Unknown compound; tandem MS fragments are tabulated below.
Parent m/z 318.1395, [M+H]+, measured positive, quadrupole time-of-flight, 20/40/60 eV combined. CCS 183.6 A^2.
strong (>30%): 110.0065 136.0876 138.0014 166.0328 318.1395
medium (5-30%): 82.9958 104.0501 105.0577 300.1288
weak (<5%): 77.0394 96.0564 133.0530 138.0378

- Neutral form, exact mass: 317.1310
- Proposed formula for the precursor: C15H20N5OS+
- Fragmentation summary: 300.1288 C15H18N5S+, 166.0328 C8H8NOS+, 138.0014 C6H4NOS+, 136.0876 C7H10N3+, 110.0065 C5H4NS+
- Note: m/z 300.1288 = C15H18N5S+
- Which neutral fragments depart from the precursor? H2O (water) to 300.1288
- MolecularFormula: C15H19N5OS
- Equivalents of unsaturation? 9
- Detected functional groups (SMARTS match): amide, thioether, pyridine
- Any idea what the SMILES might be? CCSc1ccc(C(=O)NCCc2nncn2C2CC2)cn1
